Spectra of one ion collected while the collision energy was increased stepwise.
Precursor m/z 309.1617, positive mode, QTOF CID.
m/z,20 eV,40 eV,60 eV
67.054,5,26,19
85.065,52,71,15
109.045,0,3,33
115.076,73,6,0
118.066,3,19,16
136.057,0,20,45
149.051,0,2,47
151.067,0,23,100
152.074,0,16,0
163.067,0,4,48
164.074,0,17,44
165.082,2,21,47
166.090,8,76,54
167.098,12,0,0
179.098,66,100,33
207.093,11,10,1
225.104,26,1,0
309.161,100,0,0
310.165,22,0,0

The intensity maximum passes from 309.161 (C16H22FN2O3+) at low energy to 151.067 (C8H8FN2+) at high energy.
adduct: [M+H]+
fragments: 225.104 C11H14FN2O2+; 207.093 C11H12FN2O+; 179.098 C10H12FN2+; 167.098 C9H12FN2+; 166.090 C9H11FN2+; 165.082 C9H10FN2+; 164.074 C9H9FN2+; 163.067 C9H8FN2+
formula: C16H21FN2O3
smiles: CN1CCN(C(=O)COCC2CCCO2)c2ccc(F)cc21
name: 1-(6-fluoro-4-methyl-1,2,3,4-tetrahydroquinoxalin-1-yl)-2-[(oxolan-2-yl)methoxy]ethan-1-one
